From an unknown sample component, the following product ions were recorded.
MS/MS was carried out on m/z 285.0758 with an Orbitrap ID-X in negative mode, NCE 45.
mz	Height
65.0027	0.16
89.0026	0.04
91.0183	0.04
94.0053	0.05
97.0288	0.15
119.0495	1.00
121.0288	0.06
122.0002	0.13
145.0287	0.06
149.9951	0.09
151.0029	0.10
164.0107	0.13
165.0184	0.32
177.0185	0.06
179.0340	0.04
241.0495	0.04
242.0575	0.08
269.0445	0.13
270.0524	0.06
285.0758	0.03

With [M-H]- as the ion type, we get M = 285.0758 + 1.0073 = 286.0831.
With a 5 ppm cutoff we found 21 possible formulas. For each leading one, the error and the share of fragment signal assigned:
C10H15N4O4P -0.1 ppm, 93%
C9H11FN6O4 +1.7 ppm, 93%
C14H16F2O2S -2.9 ppm, 100%
C16H14O5 -3.7 ppm, 100%
C7H16FN4O5P -4.0 ppm, 91%
Coverage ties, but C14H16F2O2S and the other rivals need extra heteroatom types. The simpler C16H14O5 is right (-3.7 ppm; RDBE 10).
Formulas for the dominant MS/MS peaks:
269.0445 C15H9O5-, loss of CH4
165.0184 C8H5O4-, loss of C8H8O
122.0002 C6H2O3-, loss of C10H11O2
119.0495 C8H7O-, loss of C8H6O4
97.0288 C5H5O2-, loss of C11H8O3
Product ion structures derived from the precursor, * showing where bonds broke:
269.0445 *Oc1cc(O)cc(O)c1C(=O)C=Cc1ccc(O)cc1
165.0184 *C(=O)c1c(O)cc(O)cc1OC
122.0002 *Oc1cc(O)cc(O)c1*
119.0495 *C=Cc1ccc(O)cc1
Structural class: Linear 1,3-diarylpropanoids
The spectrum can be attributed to Helichrysetin, C16H14O5, COc1cc(O)cc(O)c1C(=O)C=Cc1ccc(O)cc1.
